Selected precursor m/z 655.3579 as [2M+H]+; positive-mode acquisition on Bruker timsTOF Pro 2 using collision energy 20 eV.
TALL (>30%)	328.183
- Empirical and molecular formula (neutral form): C19H22FN3O
